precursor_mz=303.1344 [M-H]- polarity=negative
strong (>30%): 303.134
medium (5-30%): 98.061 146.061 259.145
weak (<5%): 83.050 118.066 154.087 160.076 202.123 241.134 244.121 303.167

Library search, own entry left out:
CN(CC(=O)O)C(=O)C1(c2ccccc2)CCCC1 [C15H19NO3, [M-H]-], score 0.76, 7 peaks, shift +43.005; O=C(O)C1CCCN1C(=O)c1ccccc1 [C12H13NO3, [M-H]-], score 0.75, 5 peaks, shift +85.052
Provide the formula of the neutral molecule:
C16H20N2O4
Identify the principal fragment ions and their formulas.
259.145 C15H19N2O2-; 146.061 C9H8NO-; 98.061 C5H8NO-
Tentative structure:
CN(Cc1ccc(C(=O)O)cc1)C(=O)CN1CCCCC1=O
Which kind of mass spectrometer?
Orbitrap ID-X
Which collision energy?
NCE 20%
